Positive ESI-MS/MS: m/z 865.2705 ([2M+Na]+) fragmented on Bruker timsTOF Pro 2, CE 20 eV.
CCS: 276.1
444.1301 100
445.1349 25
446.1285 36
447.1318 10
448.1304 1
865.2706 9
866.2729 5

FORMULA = C20H24ClN3O5
